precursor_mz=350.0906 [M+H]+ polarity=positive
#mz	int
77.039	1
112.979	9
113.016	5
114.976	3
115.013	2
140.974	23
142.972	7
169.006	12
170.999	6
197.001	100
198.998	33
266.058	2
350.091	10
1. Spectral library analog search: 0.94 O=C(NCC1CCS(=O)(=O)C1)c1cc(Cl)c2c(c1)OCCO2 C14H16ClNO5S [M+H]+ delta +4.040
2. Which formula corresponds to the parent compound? C16H16ClN3O4
3. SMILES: Cc1nc(C2CCCN2C(=O)c2cc(Cl)c3c(c2)OCCO3)no1
4. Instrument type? Bruker timsTOF Pro 2
5. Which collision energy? 20/40/60 eV combined
6. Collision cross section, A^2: 179.8
